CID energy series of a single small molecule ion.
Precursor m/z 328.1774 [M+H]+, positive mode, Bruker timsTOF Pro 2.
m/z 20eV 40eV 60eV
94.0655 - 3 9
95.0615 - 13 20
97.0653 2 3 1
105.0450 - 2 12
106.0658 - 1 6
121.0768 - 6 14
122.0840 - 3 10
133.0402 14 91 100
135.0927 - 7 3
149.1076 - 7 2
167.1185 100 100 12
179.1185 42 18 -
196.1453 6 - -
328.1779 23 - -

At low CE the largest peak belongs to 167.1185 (C9H15N2O+); by high CE, 133.0402 (C7H5N2O+) is largest.
Deduce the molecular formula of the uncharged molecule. C17H21N5O2. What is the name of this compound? 5-cyano-2-methyl-N-{[(2R,3S)-2-(1-methyl-1H-pyrazol-5-yl)oxan-3-yl]methyl}-1H-pyrrole-3-carboxamide. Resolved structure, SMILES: Cc1[nH]c(C#N)cc1C(=O)NCC1CCCOC1c1ccnn1C.
